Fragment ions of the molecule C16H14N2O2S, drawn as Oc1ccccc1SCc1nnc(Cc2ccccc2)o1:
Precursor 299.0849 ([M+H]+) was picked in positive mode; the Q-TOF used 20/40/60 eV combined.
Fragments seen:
91.0550 (100, C7H7+), 103.0548 (8), 115.0548 (12), 117.0704 (16), 130.0654 (3), 131.0601 (3, C8H7N2+), 132.0686 (11, C8H8N2+), 137.0061 (4, C7H5OS+), 139.0218 (4, C7H7OS+), 164.0170 (8), 174.0793 (70, C10H10N2O+), 177.0486 (22, C9H9N2S+), 205.0435 (57, C10H9N2OS+), 299.0856 (61, C16H15N2O2S+)
Ion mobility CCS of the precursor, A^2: 170.4
